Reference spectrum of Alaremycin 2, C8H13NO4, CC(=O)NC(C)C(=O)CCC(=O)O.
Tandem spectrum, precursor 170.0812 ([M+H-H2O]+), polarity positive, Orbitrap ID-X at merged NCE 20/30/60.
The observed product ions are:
170.0814 Th, 31
142.0862 Th, 47
128.0704 Th, 69
111.0439 Th, 3
110.0599 Th, 6
100.0755 Th, 100
86.0598 Th, 7
83.0489 Th, 11
82.0649 Th, 26
67.0414 Th, 10
65.0384 Th, 3
58.0650 Th, 3
55.0541 Th, 11
55.0177 Th, 13
44.0494 Th, 3
43.0178 Th, 17
